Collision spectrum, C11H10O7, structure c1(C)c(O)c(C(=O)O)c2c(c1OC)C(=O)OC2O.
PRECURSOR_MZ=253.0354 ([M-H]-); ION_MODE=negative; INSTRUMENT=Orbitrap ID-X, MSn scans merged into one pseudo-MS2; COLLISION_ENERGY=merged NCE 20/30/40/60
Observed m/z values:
dominant (over 30%): 165.055, 135.045, 253.034, 122.037 | intermediate (5 to 30%): 134.037, 150.032, 209.045, 107.050, 181.050, 149.024 | minor (up to 5%): 106.042, 191.035, 117.034
